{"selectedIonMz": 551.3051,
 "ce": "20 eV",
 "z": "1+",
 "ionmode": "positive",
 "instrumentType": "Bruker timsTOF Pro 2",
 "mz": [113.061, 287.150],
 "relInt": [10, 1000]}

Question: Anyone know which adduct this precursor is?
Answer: [2M+Na]+
Question: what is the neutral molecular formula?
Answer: C13H20N4O2
Question: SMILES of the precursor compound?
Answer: COCCN1CCN(c2nc(C)cnc2C)CC1=O
